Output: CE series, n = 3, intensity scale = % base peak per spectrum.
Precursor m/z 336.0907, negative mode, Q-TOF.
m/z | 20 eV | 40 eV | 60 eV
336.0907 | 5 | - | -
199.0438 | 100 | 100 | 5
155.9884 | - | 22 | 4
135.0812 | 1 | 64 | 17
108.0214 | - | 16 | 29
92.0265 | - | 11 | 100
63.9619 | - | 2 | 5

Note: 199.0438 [C9H11O3S-] is the top peak at low CE, replaced by 92.0265 [C6H4O-] once the energy is high.
adduct: [M-H]-
fragments: 199.0438 C9H11O3S-, 155.9884 C6H4O3S-, 135.0812 C9H11O-, 92.0265 C6H4O-
formula: C16H19NO5S
smiles: CCCOc1ccc(S(=O)(=O)Nc2c(O)cccc2CO)cc1
